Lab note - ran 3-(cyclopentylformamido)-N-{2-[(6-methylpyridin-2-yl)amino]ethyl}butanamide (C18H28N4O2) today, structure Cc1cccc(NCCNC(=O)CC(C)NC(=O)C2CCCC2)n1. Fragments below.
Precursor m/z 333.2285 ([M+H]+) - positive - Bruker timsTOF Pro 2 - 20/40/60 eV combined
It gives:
333.229;1.00 <C18H29N4O2+>
135.092;0.43 <C8H11N2+>
112.076;0.24 <C6H10NO+>
176.119;0.22 <C10H14N3+>
202.134;0.20 <C12H16N3+>
315.218;0.15 <C18H27N4O+>
86.060;0.13 <C4H8NO+>
152.119;0.11 <C8H14N3+>
69.070;0.09 <C5H9+>
92.050;0.07 <C6H6N+>
109.076;0.07 <C6H9N2+>
CCS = 178.7
